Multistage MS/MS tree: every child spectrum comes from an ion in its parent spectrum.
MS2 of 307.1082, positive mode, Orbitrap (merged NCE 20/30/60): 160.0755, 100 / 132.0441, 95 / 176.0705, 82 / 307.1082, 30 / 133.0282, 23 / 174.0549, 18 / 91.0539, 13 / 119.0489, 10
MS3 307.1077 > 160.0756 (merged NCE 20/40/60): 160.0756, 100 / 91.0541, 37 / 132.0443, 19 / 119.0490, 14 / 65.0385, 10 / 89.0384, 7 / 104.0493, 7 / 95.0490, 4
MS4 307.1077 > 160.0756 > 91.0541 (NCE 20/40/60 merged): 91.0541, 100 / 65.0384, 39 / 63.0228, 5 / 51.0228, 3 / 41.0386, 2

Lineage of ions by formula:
C18H15N2O3+ -(C8H5NO2)-> C10H10NO+ -(C3H3NO)-> C7H7+
Question: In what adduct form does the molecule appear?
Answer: [M+H-H2O]+
Question: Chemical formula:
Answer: C18H16N2O4
Question: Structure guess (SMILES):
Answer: O=C1c2ccccc2C(O)N1CCN1C(=O)c2ccccc2C1O
Question: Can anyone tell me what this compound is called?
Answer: 2,2'-ethane-1,2-diylbis(3-hydroxy-2,3-dihydro-1H-isoindol-1-one)
